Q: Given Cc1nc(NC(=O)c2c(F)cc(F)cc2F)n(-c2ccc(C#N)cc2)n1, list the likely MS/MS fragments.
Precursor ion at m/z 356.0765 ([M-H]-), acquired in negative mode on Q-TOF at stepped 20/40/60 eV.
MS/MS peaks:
[(90.9993,23); (111.0055,257); (118.0100,41); (131.0118,167); (138.0163,59); (142.0413,43); (183.0315,102); (282.0492,30); (289.0537,76); (295.0447,1000); (309.0595,527); (336.0708,142)]
